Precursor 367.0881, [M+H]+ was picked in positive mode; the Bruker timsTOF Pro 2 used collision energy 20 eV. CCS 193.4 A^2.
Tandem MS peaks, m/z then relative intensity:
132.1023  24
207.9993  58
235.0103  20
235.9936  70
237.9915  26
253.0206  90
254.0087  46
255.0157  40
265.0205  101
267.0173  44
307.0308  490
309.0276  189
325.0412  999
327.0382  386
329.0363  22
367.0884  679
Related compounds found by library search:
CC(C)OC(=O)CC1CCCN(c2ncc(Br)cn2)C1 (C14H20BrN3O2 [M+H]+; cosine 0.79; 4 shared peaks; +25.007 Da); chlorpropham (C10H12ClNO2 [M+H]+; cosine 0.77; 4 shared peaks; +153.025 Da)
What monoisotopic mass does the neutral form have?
366.0805
Which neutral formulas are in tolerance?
C12H16F2N4O5S (-0.3 ppm), C17H19ClN2O3S (+0.9 ppm), C10H13F3N8O2S (-7.1 ppm), C14H18F3N2O2PS (+8.1 ppm); 153 CHNOPSFCl formulas within 10 ppm
Empirical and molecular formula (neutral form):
C17H19ClN2O3S
Looking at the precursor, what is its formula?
C17H20ClN2O3S+
Major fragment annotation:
325.0412 C14H14ClN2O3S+; 307.0308 C14H12ClN2O2S+; 265.0205 C12H10ClN2OS+; 253.0206 C11H10ClN2OS+; 235.9936 C11H7ClNOS+; 207.9993 C10H7ClNS+
Sum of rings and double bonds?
9
Putative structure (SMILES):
CC(C)OC(=O)CCNC(=O)Cc1csc(-c2ccc(Cl)cc2)n1
Identity:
propan-2-yl 3-{2-[2-(4-chlorophenyl)-1,3-thiazol-4-yl]acetamido}propanoate
